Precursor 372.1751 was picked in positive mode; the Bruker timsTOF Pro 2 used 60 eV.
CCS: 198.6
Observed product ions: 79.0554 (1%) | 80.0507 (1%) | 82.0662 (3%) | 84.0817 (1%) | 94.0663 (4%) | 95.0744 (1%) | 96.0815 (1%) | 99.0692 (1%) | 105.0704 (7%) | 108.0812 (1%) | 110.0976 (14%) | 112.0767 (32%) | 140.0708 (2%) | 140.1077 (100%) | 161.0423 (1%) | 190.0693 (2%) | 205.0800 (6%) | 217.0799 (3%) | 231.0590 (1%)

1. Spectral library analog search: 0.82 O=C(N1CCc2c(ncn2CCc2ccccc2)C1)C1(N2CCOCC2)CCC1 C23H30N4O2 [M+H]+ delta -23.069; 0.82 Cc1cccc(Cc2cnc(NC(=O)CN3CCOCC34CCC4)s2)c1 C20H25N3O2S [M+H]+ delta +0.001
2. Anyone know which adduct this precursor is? [M+H]+
3. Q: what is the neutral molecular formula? C20H25N3O2S
4. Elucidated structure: Cc1cccc(Cc2cnc(NC(=O)CN3CCOC4(CCC4)C3)s2)c1
